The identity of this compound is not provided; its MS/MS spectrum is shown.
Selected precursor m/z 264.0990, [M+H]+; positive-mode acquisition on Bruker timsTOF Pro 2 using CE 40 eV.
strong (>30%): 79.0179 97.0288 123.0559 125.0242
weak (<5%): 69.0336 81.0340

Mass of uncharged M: 263.0906
Assignment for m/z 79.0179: C5H3O+
Name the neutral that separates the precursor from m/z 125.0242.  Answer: C6H9N3O
Give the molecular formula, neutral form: C12H13N3O4
Identify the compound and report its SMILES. CCc1cc(C(=O)NCc2ccc(C(=O)O)o2)n[nH]1
Compound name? 5-{[(5-ethyl-1H-pyrazol-3-yl)formamido]methyl}furan-2-carboxylic acid
